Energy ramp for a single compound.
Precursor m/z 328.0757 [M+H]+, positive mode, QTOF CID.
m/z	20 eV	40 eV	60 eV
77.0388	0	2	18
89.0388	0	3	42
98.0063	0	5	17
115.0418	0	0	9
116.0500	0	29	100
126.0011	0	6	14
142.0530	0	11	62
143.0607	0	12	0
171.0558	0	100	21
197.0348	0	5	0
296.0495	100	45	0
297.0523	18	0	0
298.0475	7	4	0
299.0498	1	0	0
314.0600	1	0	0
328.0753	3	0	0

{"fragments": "296.0495 C15H10N3O2S+, 171.0558 C10H7N2O+, 143.0607 C9H7N2+, 126.0011 C5H4NOS+, 98.0063 C4H4NS+, 77.0388 C6H5+", "formula": "C16H13N3O3S", "smiles": "COC(=O)c1cc(C(=O)Nc2ccsc2)n(-c2ccccc2)n1"}
